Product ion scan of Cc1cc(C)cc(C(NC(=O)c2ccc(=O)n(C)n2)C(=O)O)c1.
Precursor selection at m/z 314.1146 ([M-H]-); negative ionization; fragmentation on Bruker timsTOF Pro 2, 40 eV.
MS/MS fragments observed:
peak_mz	I(rel)	ion
110.9958	0.05
139.0500	1.00	C6H7N2O2-
212.0948	0.43
213.1027	0.33
214.0558	0.13
Collision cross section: 270.7
